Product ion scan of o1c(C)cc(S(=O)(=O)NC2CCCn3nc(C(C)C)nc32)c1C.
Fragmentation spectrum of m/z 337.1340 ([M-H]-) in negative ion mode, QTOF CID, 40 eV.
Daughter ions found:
tall [above 30% of base peak]: m/z 110.0723 [C5H8N3-]
medium [5-30%]: m/z 64.9701 [HO2S-], 94.0407 [C4H4N3-], 95.0501 [C6H7O-], 243.0931 [C9H15N4O2S-]
short [below 5%]: m/z 63.9631 [O2S-], 79.9840, 243.0980
